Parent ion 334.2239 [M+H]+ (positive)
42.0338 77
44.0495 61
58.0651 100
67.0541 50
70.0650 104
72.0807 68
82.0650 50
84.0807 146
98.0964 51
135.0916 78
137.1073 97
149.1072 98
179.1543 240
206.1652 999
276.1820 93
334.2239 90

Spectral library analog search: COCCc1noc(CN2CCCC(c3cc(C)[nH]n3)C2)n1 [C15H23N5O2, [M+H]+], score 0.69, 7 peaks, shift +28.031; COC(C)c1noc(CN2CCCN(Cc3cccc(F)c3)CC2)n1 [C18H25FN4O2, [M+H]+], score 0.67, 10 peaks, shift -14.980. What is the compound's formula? C17H27N5O2. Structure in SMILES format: C1(C#N)CCC(N2CCCN(Cc3nc(C(C)OC)no3)CC2)C1. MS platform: Orbitrap ID-X, MSn scans merged into one pseudo-MS2. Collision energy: merged NCE 15/20/30/40/60.
